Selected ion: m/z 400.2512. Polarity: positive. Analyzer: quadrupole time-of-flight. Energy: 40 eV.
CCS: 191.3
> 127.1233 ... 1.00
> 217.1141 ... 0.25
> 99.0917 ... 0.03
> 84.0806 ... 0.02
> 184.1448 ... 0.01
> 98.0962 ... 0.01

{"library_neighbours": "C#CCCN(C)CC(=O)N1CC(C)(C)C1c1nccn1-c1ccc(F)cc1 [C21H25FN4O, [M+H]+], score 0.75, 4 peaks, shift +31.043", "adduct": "[M+H]+", "candidate_formulas": "C22H30FN5O (+1.2 ppm), C22H38FNS2 (+2.4 ppm), C22H33N5S (-4.4 ppm), C23H39Cl2N (-5.1 ppm), C16H37N3O6S (+9.1 ppm); 42 CHNOPSFCl formulas within 10 ppm", "formula": "C22H30FN5O", "precursor_ion": "C22H31FN5O+", "fragments": "217.1141 C13H14FN2+; 127.1233 C7H15N2+; 99.0917 C5H11N2+", "groups": "amide, secondary amine, tertiary amine, benzene ring, piperazine, imidazole, aryl fluoride", "smiles": "CC1(C)CN(C(=O)C(C)(C)N2CCNCC2)C1c1nccn1-c1ccc(F)cc1"}
